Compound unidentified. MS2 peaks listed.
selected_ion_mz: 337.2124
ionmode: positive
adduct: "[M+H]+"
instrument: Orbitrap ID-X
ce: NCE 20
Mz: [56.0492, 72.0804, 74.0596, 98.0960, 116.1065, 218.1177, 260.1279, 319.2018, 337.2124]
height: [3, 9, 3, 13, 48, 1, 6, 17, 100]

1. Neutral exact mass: 336.2049
2. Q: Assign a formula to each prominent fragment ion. 319.2018 C18H27N2O3+, 260.1279 C15H18NO3+, 116.1065 C6H14NO+, 98.0960 C6H12N+, 72.0804 C4H10N+, 56.0492 C3H6N+
3. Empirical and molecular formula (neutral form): C18H28N2O4
4. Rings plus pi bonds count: 6
5. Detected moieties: amide, ketone, alcohol, secondary amine, benzene ring
6. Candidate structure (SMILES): CCCC(=O)Nc1ccc(OCC(O)CNC(C)C)c(C(C)=O)c1
7. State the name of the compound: acebutolol
